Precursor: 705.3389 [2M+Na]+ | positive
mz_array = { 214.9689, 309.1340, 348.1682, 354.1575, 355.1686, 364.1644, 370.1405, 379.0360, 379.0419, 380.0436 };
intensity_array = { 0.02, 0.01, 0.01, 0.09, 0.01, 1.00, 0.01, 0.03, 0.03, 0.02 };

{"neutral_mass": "341.1739", "formula": "C19H23N3O3", "precursor_ion": "C38H46N6NaO6+", "instrument": "Bruker timsTOF Pro 2", "collision_energy": "40 eV", "ccs": "245.6"}
